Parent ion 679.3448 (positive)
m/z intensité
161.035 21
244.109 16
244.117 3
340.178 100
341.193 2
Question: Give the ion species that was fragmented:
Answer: [2M+H]+
Question: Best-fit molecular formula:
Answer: C18H21N5O2
Question: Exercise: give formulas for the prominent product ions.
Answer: 340.178 C18H22N5O2+, 244.109 C13H14N3O2+, 161.035 C8H5N2O2+
Question: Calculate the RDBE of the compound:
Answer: 11
Question: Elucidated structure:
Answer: CCc1nccn1C1CCCN(C(=O)c2ccc3[nH]c(=O)[nH]c3c2)C1
Question: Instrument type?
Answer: Bruker timsTOF Pro 2
Question: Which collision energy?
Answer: 20/40/60 eV combined
Question: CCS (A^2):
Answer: 256.1
